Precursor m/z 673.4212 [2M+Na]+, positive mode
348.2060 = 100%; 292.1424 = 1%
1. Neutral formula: C20H27N3O
2. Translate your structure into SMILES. c1(C2CC2)cc(C(=O)N(CC)c2ccccc2C)nn1C(C)(C)C
3. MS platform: Bruker timsTOF Pro 2
4. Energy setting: 40 eV
5. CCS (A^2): 266.7
